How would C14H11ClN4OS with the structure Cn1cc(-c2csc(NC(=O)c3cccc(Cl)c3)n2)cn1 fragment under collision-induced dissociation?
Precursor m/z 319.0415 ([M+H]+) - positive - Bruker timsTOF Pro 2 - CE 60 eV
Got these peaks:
# > 30 %
111.000
# 5–30 %
75.023, 138.998
# ≤ 5 %
74.016
